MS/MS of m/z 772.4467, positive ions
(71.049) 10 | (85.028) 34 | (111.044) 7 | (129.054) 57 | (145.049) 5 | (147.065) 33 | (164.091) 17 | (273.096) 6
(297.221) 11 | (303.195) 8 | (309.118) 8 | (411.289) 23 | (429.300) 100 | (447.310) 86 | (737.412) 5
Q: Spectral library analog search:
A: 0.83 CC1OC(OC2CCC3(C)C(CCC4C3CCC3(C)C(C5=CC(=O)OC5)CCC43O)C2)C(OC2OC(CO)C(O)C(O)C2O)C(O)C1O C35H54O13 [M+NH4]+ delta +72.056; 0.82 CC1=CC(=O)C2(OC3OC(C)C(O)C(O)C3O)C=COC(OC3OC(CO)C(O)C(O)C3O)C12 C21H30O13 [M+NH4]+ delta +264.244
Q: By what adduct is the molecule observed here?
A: [M+NH4]+
Q: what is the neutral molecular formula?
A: C39H62O14
Q: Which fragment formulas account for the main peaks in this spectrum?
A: 447.310 C27H43O5+; 429.300 C27H41O4+; 129.054 C6H9O3+
Q: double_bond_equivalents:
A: 9
Q: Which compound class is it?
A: Steroids and steroid derivatives
Q: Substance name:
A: 25(R)-3
Q: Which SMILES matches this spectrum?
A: CC1CCC2(OC1)OC1CC3C4CC(=O)C5CC(OC6OC(CO)C(O)C(O)C6OC6OC(C)C(O)C(O)C6O)CCC5(C)C4CCC3(C)C1(O)C2C
Q: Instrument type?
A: Orbitrap ID-X
Q: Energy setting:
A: 20% (normalized)
